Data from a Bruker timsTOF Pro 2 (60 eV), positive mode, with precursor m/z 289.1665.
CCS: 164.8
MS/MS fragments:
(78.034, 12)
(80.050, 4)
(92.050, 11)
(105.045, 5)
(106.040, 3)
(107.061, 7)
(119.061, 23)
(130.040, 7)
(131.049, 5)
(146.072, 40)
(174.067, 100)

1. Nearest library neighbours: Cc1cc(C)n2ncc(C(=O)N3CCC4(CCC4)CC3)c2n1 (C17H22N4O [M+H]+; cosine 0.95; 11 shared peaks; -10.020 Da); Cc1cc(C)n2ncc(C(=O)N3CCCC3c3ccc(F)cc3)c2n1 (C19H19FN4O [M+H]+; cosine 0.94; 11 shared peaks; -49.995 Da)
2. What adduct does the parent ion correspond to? [M+H]+
3. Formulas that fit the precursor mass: C12H21FN4O3 (-1.9 ppm), C15H20N4O2 (+2.1 ppm), C14H24O6 (+6.7 ppm); 15 CHNOPSFCl formulas within 10 ppm
4. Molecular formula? C15H20N4O2
5. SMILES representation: CCC1CN(C(=O)c2cnn3c(C)cc(C)nc23)CCO1
6. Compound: 4-{5,7-dimethylpyrazolo[1,5-a]pyrimidine-3-carbonyl}-2-ethylmorpholine
